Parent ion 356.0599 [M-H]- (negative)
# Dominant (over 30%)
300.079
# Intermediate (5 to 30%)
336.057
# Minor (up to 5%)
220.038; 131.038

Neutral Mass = 357.0680
Formula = C18H13ClFN3O2
Smiles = N#Cc1cccc(C(=O)N2CCNC(=O)C2c2c(F)cccc2Cl)c1
Instrument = Bruker timsTOF Pro 2
Collision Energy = 20/40/60 eV combined
Ccs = 172.4
